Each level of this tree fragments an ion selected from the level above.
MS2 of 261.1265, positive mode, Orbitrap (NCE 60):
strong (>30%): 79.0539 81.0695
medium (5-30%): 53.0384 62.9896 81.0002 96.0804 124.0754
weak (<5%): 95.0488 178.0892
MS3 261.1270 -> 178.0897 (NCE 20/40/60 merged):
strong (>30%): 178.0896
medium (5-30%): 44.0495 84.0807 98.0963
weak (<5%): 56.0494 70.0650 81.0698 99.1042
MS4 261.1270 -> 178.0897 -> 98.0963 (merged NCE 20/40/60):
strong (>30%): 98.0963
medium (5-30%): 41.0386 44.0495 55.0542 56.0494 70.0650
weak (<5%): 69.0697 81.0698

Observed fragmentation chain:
C11H21N2O3S+ -(C4H5NO)-> C7H16NO2S+ -(CH4O2S)-> C6H12N+
{"adduct": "[M+H]+", "formula": "C11H20N2O3S", "smiles": "CS(=O)(=O)CC1CCCN(C(=O)NC2CC2)C1"}
